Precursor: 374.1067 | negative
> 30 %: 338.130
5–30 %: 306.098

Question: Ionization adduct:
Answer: [M+Cl]-
Question: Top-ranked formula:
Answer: C22H17N3O
Question: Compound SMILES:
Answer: c1(NC(=O)c2cc(-c3ccncc3)nc3ccccc23)cccc(C)c1
Question: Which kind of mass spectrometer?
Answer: Orbitrap ID-X
Question: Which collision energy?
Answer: 20% (normalized)
